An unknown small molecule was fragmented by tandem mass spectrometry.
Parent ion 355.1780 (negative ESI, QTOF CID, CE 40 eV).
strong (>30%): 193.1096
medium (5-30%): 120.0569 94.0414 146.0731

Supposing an [M-H]- ion, M works out to 355.1780 + 1.0073 = 356.1853 Da.
Elemental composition C19H24N4O3 (+1.2 ppm, RDBE 10), picked from 51 formulas within 10 ppm.
Explaining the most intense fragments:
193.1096 C9H13N4O-, loss of C10H10O2
146.0731 C8H8N3-, loss of C11H15NO3
120.0569 C6H6N3-, loss of C13H17NO3
94.0414 C4H4N3-, loss of C15H19NO3
Fragment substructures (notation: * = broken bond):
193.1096 *NC1CCOCC1Nc1ccncn1
120.0569 *CC(*)Nc1ccncn1
94.0414 *Nc1ccncn1
Compound: COc1ccccc1CCC(=O)NC1CCOCC1Nc1ccncn1; Formula: C19H24N4O3
